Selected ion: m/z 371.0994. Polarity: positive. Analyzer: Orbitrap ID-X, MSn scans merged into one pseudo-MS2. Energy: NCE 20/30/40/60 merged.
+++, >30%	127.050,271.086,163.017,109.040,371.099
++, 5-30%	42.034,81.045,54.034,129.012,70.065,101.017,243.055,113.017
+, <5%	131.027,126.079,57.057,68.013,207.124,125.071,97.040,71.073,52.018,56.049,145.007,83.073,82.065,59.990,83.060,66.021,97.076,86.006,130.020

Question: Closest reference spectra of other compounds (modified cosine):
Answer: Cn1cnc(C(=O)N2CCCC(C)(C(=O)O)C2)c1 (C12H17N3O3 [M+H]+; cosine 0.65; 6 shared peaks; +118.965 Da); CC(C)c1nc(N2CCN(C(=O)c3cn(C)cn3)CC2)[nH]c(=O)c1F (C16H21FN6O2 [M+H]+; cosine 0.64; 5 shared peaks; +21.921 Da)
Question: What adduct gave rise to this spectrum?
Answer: [M+H]+
Question: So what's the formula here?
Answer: C12H17F3N4O4S
Question: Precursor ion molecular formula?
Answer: C12H18F3N4O4S+
Question: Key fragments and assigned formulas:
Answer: 271.086 C10H15N4O3S+, 129.012 C4H5N2OS+, 81.045 C4H5N2+, 54.034 C3H4N+, 42.034 C2H4N+
Question: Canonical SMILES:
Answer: Cn1cnc(S(=O)(=O)N2CCCN(C(=O)OCC(F)(F)F)CC2)c1
